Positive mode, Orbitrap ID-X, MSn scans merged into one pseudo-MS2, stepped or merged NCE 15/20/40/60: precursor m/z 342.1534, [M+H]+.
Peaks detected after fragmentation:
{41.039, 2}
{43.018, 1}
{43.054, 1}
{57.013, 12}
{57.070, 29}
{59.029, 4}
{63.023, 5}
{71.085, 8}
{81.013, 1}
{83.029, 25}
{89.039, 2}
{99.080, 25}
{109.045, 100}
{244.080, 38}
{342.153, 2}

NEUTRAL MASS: 341.1461
PRECURSOR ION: C17H25FNO3S+
FRAGMENTS: 244.080 C11H15FNO2S+; 109.045 C7H6F+; 99.080 C6H11O+; 71.085 C5H11+; 63.023 C5H3+; 57.070 C4H9+
DIAGNOSTIC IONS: 109.045 = fluorobenzyl; 57.070 = butyl cation
FORMULA: C17H24FNO3S
RDBE: 6
GROUPS: amide; sulfone; benzene ring; aryl fluoride
SMILES: CC(C)(C)CC(=O)N(Cc1ccccc1F)C1CCS(=O)(=O)C1
